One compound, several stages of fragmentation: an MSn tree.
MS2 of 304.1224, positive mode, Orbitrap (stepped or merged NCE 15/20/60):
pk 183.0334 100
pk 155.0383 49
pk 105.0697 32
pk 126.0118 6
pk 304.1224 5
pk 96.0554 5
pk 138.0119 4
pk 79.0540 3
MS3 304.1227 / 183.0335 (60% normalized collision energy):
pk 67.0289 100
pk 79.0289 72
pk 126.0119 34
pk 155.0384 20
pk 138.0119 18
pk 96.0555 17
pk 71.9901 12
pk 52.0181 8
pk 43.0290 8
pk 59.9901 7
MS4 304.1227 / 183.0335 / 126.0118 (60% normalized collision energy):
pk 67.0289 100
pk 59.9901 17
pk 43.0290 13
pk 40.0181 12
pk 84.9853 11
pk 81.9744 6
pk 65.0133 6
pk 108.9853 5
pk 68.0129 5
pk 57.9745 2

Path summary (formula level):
C14H18N5OS+, minus C8H11N gives C6H7N4OS+, minus C2H3NO gives C4H4N3S+
1. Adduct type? [M+H]+
2. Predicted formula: C14H17N5OS
3. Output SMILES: c1(C(C)NC(=O)CSc2nc(N)cc(N)n2)ccccc1
4. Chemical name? 2-[(4,6-diaminopyrimidin-2-yl)sulfanyl]-N-(1-phenylethyl)acetamide
